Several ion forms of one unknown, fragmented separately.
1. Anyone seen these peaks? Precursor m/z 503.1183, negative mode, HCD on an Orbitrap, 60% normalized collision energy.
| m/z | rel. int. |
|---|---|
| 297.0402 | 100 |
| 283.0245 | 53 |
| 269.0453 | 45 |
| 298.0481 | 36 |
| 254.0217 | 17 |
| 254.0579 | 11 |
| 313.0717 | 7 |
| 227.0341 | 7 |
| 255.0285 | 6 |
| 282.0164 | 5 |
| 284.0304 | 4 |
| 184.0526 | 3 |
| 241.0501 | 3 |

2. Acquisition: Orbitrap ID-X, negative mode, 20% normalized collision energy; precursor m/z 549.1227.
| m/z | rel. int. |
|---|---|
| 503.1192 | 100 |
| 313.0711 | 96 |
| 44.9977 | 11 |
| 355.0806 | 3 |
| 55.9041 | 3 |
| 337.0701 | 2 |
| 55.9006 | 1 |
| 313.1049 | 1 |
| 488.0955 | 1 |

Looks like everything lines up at 504.1256 from 503.1183 as [M-H]-; 504.1245 from 549.1227 as [M+HCOO]- neutral.
1. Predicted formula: C24H24O12
2. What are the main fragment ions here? from the [M-H]- precursor, 313.0717 C17H13O6-, 298.0481 C16H10O6-, 297.0402 C16H9O6-, 269.0453 C15H9O5-, 254.0579 C15H10O4-
3. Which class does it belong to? Phenylpropanoids and polyketides / Flavonoids
4. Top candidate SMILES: c1cc(OC)ccc1-c1cc(=O)c2c(O)c(OC)c(OC3OC(C(=O)OC)C(O)C(O)C3O)cc2o1
5. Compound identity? Comanthosid A
